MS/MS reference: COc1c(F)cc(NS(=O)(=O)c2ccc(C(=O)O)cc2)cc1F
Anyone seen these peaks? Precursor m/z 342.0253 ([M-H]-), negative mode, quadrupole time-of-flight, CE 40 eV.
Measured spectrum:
93.034 0.148 "C6H5O-"
121.030 0.299 "C7H5O2-"
137.024 1.000
141.002 0.037 "C6H5O2S-"
184.991 0.704 "C7H5O4S-"
283.012 0.101
327.001 0.070 "C13H7F2NO5S-"
CCS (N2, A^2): 172.4
